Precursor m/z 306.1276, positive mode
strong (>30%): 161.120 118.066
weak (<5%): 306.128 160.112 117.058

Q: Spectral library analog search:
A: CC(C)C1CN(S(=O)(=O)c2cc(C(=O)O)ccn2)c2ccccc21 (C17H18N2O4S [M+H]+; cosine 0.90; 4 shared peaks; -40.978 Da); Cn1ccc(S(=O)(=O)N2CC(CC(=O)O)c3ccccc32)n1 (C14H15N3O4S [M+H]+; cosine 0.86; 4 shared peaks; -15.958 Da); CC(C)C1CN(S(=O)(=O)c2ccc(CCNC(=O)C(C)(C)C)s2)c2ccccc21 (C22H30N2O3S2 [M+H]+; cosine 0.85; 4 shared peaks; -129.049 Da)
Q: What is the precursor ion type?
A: [M+H]+
Q: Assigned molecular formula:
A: C15H19N3O2S
Q: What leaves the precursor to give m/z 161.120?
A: C4H5N2O2S
Q: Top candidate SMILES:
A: CC(C)C1CN(S(=O)(=O)c2ccn(C)n2)c2ccccc21
Q: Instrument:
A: Bruker timsTOF Pro 2
Q: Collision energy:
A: 20 eV
Q: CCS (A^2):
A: 244.0
